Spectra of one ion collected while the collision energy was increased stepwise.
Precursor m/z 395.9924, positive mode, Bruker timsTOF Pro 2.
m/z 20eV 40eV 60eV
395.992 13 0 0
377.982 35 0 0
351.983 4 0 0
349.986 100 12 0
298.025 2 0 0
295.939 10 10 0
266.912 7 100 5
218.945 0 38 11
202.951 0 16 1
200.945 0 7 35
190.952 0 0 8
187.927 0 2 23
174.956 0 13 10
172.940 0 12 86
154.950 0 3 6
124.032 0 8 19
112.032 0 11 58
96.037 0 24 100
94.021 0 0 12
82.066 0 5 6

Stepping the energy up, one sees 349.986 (C12H14BrFNO3S+) lose its lead to 96.037 (C6H5F+).
{"adduct": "[M+H]+", "fragments": "377.982 C13H14BrFNO4S+, 349.986 C12H14BrFNO3S+, 295.939 C8H8BrFNO3S+, 266.912 C7H5BrFO3S+, 202.951 C7H5BrFO+, 187.927 C6H2BrFO+, 174.956 C6H5BrF+, 172.940 C6H3BrF+", "formula": "C13H15BrFNO5S", "smiles": "COc1cc(Br)c(F)cc1S(=O)(=O)N1CCCC(C(=O)O)C1", "name": "1-(4-bromo-5-fluoro-2-methoxybenzenesulfonyl)piperidine-3-carboxylic acid"}
